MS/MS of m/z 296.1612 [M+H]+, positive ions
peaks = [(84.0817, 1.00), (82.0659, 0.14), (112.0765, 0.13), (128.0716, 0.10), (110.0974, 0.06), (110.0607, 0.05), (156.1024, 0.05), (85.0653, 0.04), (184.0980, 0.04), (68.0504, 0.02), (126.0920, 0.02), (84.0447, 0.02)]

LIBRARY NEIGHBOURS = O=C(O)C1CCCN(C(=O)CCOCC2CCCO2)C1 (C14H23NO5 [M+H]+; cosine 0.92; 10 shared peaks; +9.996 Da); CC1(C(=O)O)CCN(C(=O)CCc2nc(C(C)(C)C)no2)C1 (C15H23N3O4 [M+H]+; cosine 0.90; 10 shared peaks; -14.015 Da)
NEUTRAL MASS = 295.1532
CANDIDATE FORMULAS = C14H27ClFNS (+0.8 ppm), C14H21N3O4 (+2.4 ppm), C15H22FN3S (+7.0 ppm), C14H24ClF2NO (+8.4 ppm); 20 CHNOPSFCl formulas within 10 ppm
FORMULA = C14H21N3O4
FRAGMENTS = 128.0716 C6H10NO2+; 112.0765 C6H10NO+; 110.0974 C7H12N+; 84.0817 C5H10N+; 82.0659 C5H8N+
SMILES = CC(C)c1noc(CCC(=O)N2CCC(C)(C(=O)O)C2)n1
INSTRUMENT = Bruker timsTOF Pro 2
COLLISION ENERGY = 60 eV
CCS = 170.9
